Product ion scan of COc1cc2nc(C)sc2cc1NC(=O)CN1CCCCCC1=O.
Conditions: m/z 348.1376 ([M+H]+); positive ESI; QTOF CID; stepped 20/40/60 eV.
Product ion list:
strong (>30%): 348.1392 195.0596 180.0360
medium (5-30%): 207.0232 154.0870 126.0917 98.0969
weak (<5%): 221.0386 207.0594 206.0150
